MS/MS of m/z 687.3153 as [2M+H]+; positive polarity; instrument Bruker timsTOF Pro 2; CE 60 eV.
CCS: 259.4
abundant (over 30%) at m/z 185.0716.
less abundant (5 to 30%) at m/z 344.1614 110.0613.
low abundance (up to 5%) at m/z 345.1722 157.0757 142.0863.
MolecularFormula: C18H21N3O4. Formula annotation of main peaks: 344.1614 C18H22N3O4+; 185.0716 C11H9N2O+; 110.0613 C6H8NO+. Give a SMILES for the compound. COCC1(C(=O)O)CCN(C(=O)c2ccc3nc(C)c(C)nc3c2)C1.
